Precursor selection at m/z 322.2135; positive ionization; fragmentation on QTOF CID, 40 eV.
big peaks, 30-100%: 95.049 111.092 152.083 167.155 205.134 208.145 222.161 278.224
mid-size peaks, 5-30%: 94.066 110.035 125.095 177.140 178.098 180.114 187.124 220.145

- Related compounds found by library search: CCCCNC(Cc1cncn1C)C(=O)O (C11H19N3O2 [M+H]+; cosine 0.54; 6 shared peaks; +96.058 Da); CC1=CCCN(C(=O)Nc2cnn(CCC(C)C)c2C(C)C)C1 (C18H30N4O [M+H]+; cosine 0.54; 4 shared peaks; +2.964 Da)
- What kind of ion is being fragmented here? [M+H]+
- Formula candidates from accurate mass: C17H27N3O3 (+3.1 ppm), C15H29F2N3S (+3.7 ppm), C12H28ClN7O (+5.7 ppm), C10H24FN9O2 (+7.9 ppm); 15 CHNOPSFCl formulas within 10 ppm
- Formula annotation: C17H27N3O3
- Annotate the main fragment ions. 278.224 C16H28N3O+, 222.161 C12H20N3O+, 208.145 C11H18N3O+, 205.134 C12H17N2O+, 167.155 C10H19N2+, 152.083 C7H10N3O+, 111.092 C6H11N2+, 95.049 C6H7O+
- Observed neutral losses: CO2 (carbon dioxide) to 278.224
- What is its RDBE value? 6
- Functional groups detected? carboxylic acid; amide; pyrazole
- Compound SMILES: C(C)(C)Cn1ncc(NC(=O)C2(C(=O)O)CCCC2)c1C(C)C
